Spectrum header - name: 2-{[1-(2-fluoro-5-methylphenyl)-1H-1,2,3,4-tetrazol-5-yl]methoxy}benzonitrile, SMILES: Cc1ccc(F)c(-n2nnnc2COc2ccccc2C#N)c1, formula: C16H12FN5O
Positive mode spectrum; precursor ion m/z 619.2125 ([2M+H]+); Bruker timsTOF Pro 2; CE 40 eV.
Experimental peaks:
163.0669:23 267.0928:42 310.1102:100 [C16H13FN5O+]
CCS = 243.5
